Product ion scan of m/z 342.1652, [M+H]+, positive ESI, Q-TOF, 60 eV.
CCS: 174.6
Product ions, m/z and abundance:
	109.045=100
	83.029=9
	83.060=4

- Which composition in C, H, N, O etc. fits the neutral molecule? C16H24FN3O2S
- Write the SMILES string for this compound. O=S(=O)(NC1CCN(Cc2ccccc2F)CC1)N1CCCC1
